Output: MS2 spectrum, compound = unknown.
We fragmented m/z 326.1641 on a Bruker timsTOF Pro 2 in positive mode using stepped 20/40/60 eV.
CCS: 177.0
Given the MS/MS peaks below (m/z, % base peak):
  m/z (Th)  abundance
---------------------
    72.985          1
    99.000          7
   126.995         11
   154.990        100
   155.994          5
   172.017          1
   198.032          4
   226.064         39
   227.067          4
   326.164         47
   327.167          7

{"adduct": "[M+H]+", "neutral_mass": "325.1557", "fragments": "226.064 C11H13ClNO2+; 198.032 C9H9ClNO2+; 154.990 C7H4ClO2+; 126.995 C6H4ClO+; 99.000 C5H4Cl+", "formula": "C16H24ClN3O2", "rdbe": "6", "groups": "amide; phenol; tertiary amine; benzene ring; piperazine; aryl chloride", "name": "2-chloro-5-hydroxy-N-[4-(4-methylpiperazin-1-yl)butan-2-yl]benzamide", "smiles": "O=C(NC(C)CCN1CCN(C)CC1)c1cc(O)ccc1Cl"}
